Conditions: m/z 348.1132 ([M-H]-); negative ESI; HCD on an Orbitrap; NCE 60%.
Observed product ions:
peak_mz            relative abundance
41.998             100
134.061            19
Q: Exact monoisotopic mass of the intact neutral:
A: 349.1209
Q: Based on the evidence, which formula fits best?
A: C15H19N5O3S
Q: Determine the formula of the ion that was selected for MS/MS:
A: C15H18N5O3S-
Q: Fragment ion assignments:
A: 134.061 C8H8NO-, 41.998 CNO-
Q: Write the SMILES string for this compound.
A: Cc1ccc(S(=O)(=O)N2CCCC2c2nncn2C)cc1C(N)=O
